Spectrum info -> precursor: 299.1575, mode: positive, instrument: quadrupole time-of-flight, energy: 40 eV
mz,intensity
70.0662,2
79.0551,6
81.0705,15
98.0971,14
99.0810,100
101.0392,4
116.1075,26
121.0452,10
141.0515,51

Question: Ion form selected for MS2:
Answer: [M+H]+
Question: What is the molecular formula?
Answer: C15H20F2N2O2
Question: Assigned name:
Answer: 1-[2-(2,4-difluorophenyl)ethyl]-3-[1-(oxolan-2-yl)ethyl]urea
Question: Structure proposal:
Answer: CC(NC(=O)NCCc1ccc(F)cc1F)C1CCCO1
